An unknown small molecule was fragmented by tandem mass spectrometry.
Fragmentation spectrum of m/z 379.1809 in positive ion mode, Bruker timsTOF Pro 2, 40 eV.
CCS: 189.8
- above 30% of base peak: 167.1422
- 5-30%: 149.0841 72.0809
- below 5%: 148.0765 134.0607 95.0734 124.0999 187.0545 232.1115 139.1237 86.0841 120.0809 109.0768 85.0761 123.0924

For [M+H]+ the neutral molecule weighs 379.1809 - 1.0073 = 378.1736.
Formula: C18H26N4O3S, +2.8 ppm, RDBE 8 (one of 81 candidates at 10 ppm).
Fragment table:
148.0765 C9H10NO+, loss of C9H17N3O2S
134.0607 C8H8NO+, loss of C10H19N3O2S
72.0809 C4H10N+, loss of C14H17N3O3S
Substructure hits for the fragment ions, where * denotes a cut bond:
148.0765 *N1CCOc2cc(C)ccc21
134.0607 *c1ccc2c(c1)OCCN2*
72.0809 *CCN(C)C
Assigned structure C1COc2cc(C)ccc2N1S(=O)(=O)c1c(C)nn(CCN(C)C)c1C; molecular formula C18H26N4O3S.
